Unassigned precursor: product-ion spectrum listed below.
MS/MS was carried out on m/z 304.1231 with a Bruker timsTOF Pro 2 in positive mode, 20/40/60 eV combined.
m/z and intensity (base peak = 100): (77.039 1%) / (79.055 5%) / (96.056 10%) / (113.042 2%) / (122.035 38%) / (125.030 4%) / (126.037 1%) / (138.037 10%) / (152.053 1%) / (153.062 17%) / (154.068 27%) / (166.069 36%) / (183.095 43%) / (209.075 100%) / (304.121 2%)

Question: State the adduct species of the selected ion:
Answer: [M+H]+
Question: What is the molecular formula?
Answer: C14H17N5OS
Question: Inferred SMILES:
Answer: O=C(NCCc1nc2c(s1)CCCC2)Nc1cccnn1
Question: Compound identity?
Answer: 1-(pyridazin-3-yl)-3-[2-(4,5,6,7-tetrahydro-1,3-benzothiazol-2-yl)ethyl]urea
